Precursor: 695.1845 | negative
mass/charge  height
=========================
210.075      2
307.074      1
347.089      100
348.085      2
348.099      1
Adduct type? [2M-H]-. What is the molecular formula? C14H18F2N2O4S. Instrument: Bruker timsTOF Pro 2. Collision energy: 20 eV. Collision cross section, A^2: 249.2.
